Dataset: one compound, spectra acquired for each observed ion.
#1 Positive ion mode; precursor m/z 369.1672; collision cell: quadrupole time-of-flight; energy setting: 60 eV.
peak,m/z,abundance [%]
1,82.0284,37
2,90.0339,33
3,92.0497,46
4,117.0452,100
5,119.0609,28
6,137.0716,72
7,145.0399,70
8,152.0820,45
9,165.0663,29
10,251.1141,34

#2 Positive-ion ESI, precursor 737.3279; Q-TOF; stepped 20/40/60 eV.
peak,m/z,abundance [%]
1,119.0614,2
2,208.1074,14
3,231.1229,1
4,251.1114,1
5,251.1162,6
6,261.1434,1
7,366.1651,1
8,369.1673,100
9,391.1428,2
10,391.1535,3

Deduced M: 368.1599 from 369.1672 as [M+H]+, 368.1603 from 737.3279 as [2M+H]+.
- What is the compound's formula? C18H20N6O3
- Determine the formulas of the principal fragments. from the [M+H]+ precursor, 251.1141 C11H15N4O3+; 152.0820 C7H10N3O+; 145.0399 C8H5N2O+; 117.0452 C7H5N2+; 82.0284 C4H4NO+
- SMILES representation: Cn1c(N2CCC(NC(=O)c3ncc4ccccn34)C2)cc(=O)n(C)c1=O
